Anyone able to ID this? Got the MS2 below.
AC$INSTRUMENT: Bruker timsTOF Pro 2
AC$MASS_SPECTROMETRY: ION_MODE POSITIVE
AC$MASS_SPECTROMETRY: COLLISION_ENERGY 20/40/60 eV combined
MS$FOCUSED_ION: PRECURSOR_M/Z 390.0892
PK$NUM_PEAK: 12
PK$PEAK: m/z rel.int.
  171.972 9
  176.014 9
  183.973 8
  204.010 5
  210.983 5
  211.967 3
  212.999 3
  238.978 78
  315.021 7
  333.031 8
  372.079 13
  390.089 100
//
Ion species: [M+H]+
Identify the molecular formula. C18H17Cl2N5O
Canonical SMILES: O=C(Nc1cc(CN(C)C)ccn1)c1cnn(-c2ccc(Cl)cc2Cl)c1
Name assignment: 1-(2,4-dichlorophenyl)-N-{4-[(dimethylamino)methyl]pyridin-2-yl}-1H-pyrazole-4-carboxamide
